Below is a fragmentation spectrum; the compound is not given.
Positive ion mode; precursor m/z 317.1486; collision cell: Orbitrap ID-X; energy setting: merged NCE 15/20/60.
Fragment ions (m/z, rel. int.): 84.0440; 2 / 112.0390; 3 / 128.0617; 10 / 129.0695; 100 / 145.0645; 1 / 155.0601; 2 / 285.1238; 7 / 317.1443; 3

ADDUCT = [M+H]+
NEUTRAL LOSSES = CH4O (methanol) to 285.1238
FORMULA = C17H20N2O4
SMILES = COC1(CNC(=O)CN2C(=O)CCC2=O)Cc2ccccc2C1
